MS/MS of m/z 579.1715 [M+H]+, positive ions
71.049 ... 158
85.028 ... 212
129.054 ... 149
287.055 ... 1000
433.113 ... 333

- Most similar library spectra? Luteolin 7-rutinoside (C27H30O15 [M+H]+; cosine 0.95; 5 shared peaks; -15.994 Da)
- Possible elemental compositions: C20H36ClN2O13P (-0.2 ppm), C27H30O14 (+1.2 ppm), C23H34F4O8S2 (+1.9 ppm), C19H33F2N4O10PS (+3.3 ppm); 400 CHNOPSFCl formulas within 5 ppm
- Molecular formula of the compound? C27H30O14
- Product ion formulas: 433.113 C21H21O10+, 287.055 C15H11O6+, 129.054 C6H9O3+, 85.028 C4H5O2+, 71.049 C4H7O+
- What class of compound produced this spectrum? Flavonoid glycosides
- Which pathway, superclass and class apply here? Shikimates and Phenylpropanoids; Flavonoids; Flavonols
- Name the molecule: Kaempferitrin
- Give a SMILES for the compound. CC1OC(Oc2cc(O)c3c(=O)c(OC4OC(C)C(O)C(O)C4O)c(-c4ccc(O)cc4)oc3c2)C(O)C(O)C1O
- Instrument: Orbitrap ID-X
- Collision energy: NCE 20%
